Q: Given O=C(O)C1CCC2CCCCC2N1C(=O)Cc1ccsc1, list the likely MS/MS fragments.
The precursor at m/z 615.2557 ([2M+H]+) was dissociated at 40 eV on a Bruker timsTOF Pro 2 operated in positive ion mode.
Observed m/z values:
**TALL (30-100%)** 184.134, 308.132
**MEDIUM (5-30%)** 262.127, 290.121
**SHORT (0-5%)** 97.011, 138.128
Ion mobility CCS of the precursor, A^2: 240.4
